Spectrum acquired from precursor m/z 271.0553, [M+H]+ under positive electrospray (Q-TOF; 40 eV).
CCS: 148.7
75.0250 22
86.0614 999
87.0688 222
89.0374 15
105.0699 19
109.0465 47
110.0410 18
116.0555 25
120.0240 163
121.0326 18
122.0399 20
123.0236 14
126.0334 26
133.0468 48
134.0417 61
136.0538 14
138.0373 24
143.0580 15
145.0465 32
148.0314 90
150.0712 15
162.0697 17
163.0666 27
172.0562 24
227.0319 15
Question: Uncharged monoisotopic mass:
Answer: 270.0474
Question: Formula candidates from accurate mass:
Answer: C11H11FN2O3S (+2.2 ppm), C9H13F2O5P (+4.3 ppm), C14H7F5 (+4.6 ppm), C7H10F3N4O2P (-4.9 ppm); 41 CHNOPSFCl formulas within 10 ppm
Question: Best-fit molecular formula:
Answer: C11H11FN2O3S
Question: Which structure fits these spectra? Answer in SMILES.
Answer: N#Cc1c(F)cccc1S(=O)(=O)N1CCOCC1
